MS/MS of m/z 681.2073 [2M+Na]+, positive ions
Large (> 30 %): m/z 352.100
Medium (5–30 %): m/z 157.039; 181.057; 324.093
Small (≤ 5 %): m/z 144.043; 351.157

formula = C13H14F3N5O2
smiles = CN(CC(O)C(F)(F)F)C(=O)Cn1nnc(-c2ccccc2)n1
instrument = Bruker timsTOF Pro 2
collision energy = stepped 20/40/60 eV
ccs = 235.8
